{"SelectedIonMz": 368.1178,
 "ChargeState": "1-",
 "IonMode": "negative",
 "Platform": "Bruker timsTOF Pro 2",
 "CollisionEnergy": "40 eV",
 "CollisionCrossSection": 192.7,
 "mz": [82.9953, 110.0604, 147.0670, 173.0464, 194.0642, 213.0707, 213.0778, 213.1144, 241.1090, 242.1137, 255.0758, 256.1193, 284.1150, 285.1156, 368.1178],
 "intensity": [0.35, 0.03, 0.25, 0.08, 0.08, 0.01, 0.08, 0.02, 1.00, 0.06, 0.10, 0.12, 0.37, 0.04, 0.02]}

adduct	[M-H]-
formula	C18H19N5O2S
smiles	Cc1nc2ccc(NC(=O)C3CCCCN3C(=O)c3cccs3)cn2n1
